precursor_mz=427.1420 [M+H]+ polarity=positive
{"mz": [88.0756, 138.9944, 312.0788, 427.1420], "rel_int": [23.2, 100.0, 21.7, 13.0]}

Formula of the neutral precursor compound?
C23H23ClN2O4
Formula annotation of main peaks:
312.0788 C18H15ClNO2+, 138.9944 C7H4ClO+, 88.0756 C4H10NO+
Compound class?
Organoheterocyclic compounds > Indoles and derivatives > Benzoylindoles
What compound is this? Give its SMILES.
COc1ccc2c(c1)c(CC(=O)N1CCOCC1)c(C)n2C(=O)c1ccc(Cl)cc1
Instrument:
Orbitrap ID-X
Energy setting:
20% (normalized)
